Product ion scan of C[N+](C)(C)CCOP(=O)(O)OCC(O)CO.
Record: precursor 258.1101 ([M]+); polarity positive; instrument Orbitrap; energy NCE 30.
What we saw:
**dominant (above 30% of base peak)** 104.1066 [C5H14NO+]
**intermediate (5-30%)** 86.0960 [C5H12N+],124.9994 [C2H6O4P+],184.0732 [C5H15NO4P+]
**minor (below 5%)** 60.0804 [C3H10N+]
